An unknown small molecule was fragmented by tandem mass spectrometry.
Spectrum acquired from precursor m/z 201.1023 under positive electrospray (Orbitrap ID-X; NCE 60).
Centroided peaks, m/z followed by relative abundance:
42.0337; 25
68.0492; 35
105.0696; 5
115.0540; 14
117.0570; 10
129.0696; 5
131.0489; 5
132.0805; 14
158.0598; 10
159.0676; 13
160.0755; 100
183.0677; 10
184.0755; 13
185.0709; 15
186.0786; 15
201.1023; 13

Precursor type [M+H]+; M(neutral) = 201.1023 - 1.0073 = 200.0950 Da.
Searched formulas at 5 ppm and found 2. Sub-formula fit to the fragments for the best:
C12H12N2O +0.3 ppm, 100%
C4H14ClFN6 -1.1 ppm, 24%
m/z 160.0755: C10H10NO+ (C12H12N2O); unassigned (C4H14ClFN6).
Record: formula C12H12N2O; mass accuracy +0.3 ppm; RDBE 8; chosen by fragment support.
Identify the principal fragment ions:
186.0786 C11H10N2O+, loss of a methyl radical (CH3)
185.0709 C11H9N2O+, loss of CH4
160.0755 C10H10NO+, loss of acetonitrile (C2H3N)
68.0492 C4H6N+, loss of C8H7NO
42.0337 C2H4N+, loss of C10H9NO
Parts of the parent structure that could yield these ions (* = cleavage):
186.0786 *C1=NCCc2c1[nH]c1cc(O)ccc21
185.0709 *C1=NCCc2c1[nH]c1cc(O)ccc21
160.0755 *CCc1c(*)[nH]c2cc(O)ccc12
68.0492 *CCN=C(*)C
The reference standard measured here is harmalol, C12H12N2O, c1cc2c3c([nH]c2cc1O)C(C)=NCC3.
Is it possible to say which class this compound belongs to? Alkaloids and derivatives / Harmala alkaloids
